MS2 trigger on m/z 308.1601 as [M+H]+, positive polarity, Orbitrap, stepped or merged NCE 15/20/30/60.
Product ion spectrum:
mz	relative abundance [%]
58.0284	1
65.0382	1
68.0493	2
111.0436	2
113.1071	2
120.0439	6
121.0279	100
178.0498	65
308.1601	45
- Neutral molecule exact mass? 307.1532
- formula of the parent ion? C15H22N3O4+
- Main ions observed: 178.0498 C9H8NO3+, 121.0279 C7H5O2+, 120.0439 C7H6NO+
- The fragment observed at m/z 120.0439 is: C7H6NO+
- Anyone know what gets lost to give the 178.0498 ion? C6H14N2O
- Empirical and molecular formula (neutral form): C15H21N3O4
- how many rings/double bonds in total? 7
- Substructures: amide, alcohol, tertiary amine, benzene ring, pyrrolidine
- Translate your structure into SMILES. CN(C)C1CN(C(=O)c2ccc(OCC(N)=O)cc2)CC1O
